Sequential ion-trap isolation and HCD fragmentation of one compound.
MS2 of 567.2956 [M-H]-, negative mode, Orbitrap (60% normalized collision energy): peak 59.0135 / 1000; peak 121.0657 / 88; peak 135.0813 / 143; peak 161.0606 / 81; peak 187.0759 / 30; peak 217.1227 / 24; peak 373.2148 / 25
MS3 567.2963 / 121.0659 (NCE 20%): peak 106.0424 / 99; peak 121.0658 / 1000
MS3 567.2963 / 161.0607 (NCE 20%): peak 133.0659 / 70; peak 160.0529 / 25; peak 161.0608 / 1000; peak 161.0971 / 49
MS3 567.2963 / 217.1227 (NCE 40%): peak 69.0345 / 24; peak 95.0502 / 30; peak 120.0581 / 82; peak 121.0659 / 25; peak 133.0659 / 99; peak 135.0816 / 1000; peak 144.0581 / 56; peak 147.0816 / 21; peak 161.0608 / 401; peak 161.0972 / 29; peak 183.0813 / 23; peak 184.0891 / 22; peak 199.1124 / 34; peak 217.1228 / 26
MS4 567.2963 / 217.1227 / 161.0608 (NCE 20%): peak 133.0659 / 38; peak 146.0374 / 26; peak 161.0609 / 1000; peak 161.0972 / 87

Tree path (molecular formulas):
C33H43O8-, minus C25H34O7 gives C8H9O-
C33H43O8-, minus C23H34O6 gives C10H9O2-
C33H43O8-, minus C19H26O6 gives C14H17O2-, minus C4H8 gives C10H9O2-
Formula: C33H44O8
Smiles: CC(C)=CCCC(C(=O)O)=C1C(OC(C)=O)CC2(C)C1CCC1C3(C)C=CC(=O)C(C)C3C(OC(C)=O)C(=O)C12C
Name: helvolic acid
Main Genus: Aspergillus
